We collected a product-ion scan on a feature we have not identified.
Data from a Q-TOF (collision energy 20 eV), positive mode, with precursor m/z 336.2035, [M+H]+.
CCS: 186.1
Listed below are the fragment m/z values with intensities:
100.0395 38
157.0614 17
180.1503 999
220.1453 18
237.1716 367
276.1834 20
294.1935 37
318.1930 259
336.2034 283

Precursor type [M+H]+; M(neutral) = 336.2035 - 1.0073 = 335.1962 Da.
Formula: C16H25N5O3, +1.4 ppm, RDBE 7 (one of 17 candidates at 10 ppm).
Going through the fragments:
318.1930 C16H24N5O2+, loss of water (H2O)
294.1935 C14H24N5O2+, loss of ketene (C2H2O)
237.1716 C12H21N4O+, loss of C4H5NO2
180.1503 C10H18N3+, loss of C6H8N2O3
100.0395 C4H6NO2+, loss of C12H20N4O
Q: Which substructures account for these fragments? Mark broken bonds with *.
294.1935 *NCC(=O)NCC(=O)Nc1cc(CC2CCCCC2)n[nH]1
237.1716 *NCC(=O)Nc1cc(CC2CCCCC2)n[nH]1
180.1503 *Nc1cc(CC2CCCCC2)n[nH]1
100.0395 *C(=O)CNC(C)=O
Formula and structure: C16H25N5O3; C(=O)(CNC(=O)CNC(C)=O)Nc1cc(CC2CCCCC2)n[nH]1
